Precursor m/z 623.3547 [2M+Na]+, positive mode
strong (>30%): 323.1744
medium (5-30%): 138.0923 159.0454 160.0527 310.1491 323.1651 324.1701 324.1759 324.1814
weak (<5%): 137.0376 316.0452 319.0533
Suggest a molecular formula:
C18H24N2O2
Which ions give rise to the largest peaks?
138.0923 C8H12NO+
Functional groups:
amide, benzene ring, piperidine
Structure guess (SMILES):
CC(=O)Nc1cccc(C(=O)N2CCCC3CCCCC32)c1
Instrument:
Bruker timsTOF Pro 2
Which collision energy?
20/40/60 eV combined
Collision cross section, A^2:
246.4
